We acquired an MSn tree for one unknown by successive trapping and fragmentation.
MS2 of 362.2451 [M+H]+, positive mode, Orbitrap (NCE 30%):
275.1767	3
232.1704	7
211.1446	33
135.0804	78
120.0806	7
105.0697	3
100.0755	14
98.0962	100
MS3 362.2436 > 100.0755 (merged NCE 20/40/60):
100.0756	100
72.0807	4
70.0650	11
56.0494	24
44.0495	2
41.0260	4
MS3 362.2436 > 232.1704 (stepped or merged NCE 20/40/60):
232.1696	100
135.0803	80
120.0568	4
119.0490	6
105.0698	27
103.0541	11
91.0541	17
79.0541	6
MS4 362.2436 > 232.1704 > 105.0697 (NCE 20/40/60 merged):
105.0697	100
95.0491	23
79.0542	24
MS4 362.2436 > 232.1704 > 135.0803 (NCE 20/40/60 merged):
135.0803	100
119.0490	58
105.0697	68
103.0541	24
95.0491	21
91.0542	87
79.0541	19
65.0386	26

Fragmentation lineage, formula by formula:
C20H32N3O3+ -(C15H22N2O2)-> C5H10NO+
- Deduce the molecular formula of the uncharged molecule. C20H31N3O3
- Can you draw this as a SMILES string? COCc1ccc(CNC(=O)N2CCC(CN3CCOCC3)CC2)cc1
- State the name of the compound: N-{[4-(methoxymethyl)phenyl]methyl}-4-[(morpholin-4-yl)methyl]piperidine-1-carboxamide
